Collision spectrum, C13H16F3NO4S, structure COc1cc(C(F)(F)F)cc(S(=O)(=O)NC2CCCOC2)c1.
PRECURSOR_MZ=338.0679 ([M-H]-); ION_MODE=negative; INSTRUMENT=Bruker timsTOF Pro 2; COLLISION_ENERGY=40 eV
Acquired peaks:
160.0148|43 = C7H3F3O-
164.0392|30 = C5H10NO3S-
174.0302|18 = C8H5F3O-
175.0312|80
176.0097|20
177.0177|88
188.0332|16
190.0488|100
191.0335|11
191.9862|8 = C7H3F3OS-
200.0334|19
201.0414|13
204.0649|8
216.0280|7
224.9843|45 = C7H4F3O3S-
238.9970|27
254.0110|30 = C8H7F3NO3S-
263.9950|31 = C9H5F3NO3S-
274.1062|20
338.0688|93 = C13H15F3NO4S-
